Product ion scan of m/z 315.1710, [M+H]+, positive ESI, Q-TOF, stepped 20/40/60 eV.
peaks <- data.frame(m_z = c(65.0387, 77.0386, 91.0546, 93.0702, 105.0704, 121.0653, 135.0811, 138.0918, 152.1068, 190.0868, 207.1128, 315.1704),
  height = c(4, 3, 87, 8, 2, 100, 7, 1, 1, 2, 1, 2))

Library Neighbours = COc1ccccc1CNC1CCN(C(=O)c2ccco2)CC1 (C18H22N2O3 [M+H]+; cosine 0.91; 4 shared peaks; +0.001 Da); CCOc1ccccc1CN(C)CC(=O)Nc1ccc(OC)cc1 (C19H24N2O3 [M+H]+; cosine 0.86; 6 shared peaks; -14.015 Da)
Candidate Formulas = C10H24ClFN6O2 (+1.3 ppm), C18H22N2O3 (+2.2 ppm), C17H27ClO3 (-3.7 ppm), C10H27ClN6OS (-5.8 ppm), C15H26N2O3S (-8.6 ppm); 36 CHNOPSFCl formulas within 10 ppm
Formula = C18H22N2O3
Diagnostic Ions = 121.0653 = methoxybenzyl, 91.0546 = benzyl/tropylium, 77.0386 = phenyl
Groups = methoxy, urea, benzene ring
Smiles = COc1ccc(CCNC(=O)NCc2ccccc2OC)cc1
